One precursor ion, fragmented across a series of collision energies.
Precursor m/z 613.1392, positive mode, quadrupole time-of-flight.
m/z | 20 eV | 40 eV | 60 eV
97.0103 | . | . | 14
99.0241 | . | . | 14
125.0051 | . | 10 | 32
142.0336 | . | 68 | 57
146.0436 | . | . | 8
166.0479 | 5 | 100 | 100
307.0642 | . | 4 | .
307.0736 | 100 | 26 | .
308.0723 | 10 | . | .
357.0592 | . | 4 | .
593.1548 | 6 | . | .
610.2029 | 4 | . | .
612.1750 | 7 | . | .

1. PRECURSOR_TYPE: [2M+H]+
2. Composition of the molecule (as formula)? C12H13F3N2O2S
3. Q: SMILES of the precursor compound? Cc1ccc(C(=O)NC2CC(=O)N(CC(F)(F)F)C2)s1
